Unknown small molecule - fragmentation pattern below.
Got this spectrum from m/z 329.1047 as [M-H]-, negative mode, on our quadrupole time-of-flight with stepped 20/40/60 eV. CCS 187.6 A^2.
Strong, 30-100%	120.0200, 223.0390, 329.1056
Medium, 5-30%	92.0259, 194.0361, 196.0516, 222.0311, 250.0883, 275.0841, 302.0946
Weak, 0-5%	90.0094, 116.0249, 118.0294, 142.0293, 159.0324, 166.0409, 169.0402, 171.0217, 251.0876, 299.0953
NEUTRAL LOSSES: CHN (hydrogen cyanide) to 302.0946
FORMULA: C19H14N4O2
GROUPS: amide, nitrile, benzene ring
SMILES: N#Cc1cnc(Oc2cccc(C(=O)Nc3ccc(C)cc3)c2)cn1
